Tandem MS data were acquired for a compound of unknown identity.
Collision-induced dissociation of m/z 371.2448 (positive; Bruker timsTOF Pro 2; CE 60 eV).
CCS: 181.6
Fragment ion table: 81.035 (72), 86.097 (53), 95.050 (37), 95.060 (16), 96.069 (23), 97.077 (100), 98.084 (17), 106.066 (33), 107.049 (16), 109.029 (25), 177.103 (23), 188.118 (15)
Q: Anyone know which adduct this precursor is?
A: [M+H]+
Q: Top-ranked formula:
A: C21H30N4O2
Q: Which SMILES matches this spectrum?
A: CCN(CC)Cc1ccc(C(=O)N2CCN(CCc3ccncc3)CC2)o1
